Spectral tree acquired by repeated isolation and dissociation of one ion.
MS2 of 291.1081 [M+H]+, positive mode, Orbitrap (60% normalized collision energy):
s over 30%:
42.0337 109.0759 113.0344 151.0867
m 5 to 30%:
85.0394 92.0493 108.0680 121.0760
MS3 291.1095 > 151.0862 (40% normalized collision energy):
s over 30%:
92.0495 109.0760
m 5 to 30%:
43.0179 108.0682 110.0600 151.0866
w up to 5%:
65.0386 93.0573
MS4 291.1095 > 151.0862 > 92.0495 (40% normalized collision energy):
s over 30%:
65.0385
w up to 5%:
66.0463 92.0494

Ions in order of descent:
C13H15N4O4+ -(C5H4N2O3)-> C8H11N2O+ -(C2H5NO)-> C6H6N+
FORMULA: C13H14N4O4
SMILES: CC(=O)Nc1ccc(NC(=O)CN2CC(=O)NC2=O)cc1
